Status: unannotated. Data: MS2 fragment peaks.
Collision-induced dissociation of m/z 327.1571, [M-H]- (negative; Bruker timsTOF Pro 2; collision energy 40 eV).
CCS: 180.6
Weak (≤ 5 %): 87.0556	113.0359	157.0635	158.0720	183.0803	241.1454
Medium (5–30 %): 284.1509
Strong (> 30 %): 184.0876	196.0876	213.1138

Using [M-H]-, the arithmetic 327.1571 + 1.0073 gives 328.1644 Da for M.
The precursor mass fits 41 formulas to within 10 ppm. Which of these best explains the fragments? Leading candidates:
C12H25FN2O7 -0.6 ppm, 97%
C16H20N6O2 -1.2 ppm, 100%
C13H26F2N2O3S +3.5 ppm, 99%
C10H25ClN6O4 +5.5 ppm, 96%
C9H25N6O5P +6.0 ppm, 98%
Formula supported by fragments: C16H20N6O2, -1.2 ppm, RDBE 10.
Working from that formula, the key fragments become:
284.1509 C15H18N5O-, loss of isocyanic acid (CHNO)
213.1138 C12H13N4-, loss of C4H6N2O2
196.0876 C12H10N3-, loss of C4H9N3O2
184.0876 C11H10N3-, loss of C5H9N3O2
113.0359 C4H5N2O2-, loss of C12H14N4
87.0556 C3H7N2O-, loss of C13H12N4O
Substructures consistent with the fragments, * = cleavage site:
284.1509 *NC(C)C(=O)N1CCCC1c1nc(-c2ccccc2)n[nH]1
213.1138 *N1CCCC1c1nc(-c2ccccc2)n[nH]1
196.0876 *CCCC(*)c1nc(-c2ccccc2)n[nH]1
184.0876 *CCC(*)c1nc(-c2ccccc2)n[nH]1
ID: CC(NC(N)=O)C(=O)N1CCCC1c1nc(-c2ccccc2)n[nH]1  FORMULA: C16H20N6O2
Any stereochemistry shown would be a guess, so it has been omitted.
